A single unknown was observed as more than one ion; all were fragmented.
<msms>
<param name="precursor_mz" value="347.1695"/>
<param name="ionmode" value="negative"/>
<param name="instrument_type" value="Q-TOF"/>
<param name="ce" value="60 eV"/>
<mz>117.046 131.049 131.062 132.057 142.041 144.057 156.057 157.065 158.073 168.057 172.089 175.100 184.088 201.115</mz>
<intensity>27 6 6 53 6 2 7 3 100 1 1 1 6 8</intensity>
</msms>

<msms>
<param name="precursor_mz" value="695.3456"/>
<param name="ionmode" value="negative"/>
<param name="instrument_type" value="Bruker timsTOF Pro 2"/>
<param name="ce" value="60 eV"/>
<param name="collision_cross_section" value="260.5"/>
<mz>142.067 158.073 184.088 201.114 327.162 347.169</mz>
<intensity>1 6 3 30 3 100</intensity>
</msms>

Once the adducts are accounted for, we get 348.1768 from 347.1695 as [M-H]-, 348.1764 from 695.3456 as [2M-H]-.
Formula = C18H22F2N4O
Fragments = from the [2M-H]- precursor, 347.169 C18H21F2N4O-, 201.114 C11H13N4-, 184.088 C11H10N3-, 158.073 C9H8N3-
Smiles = O=C(C1CCC(F)(F)CC1)N1CCN(c2nc3ccccc3[nH]2)CC1
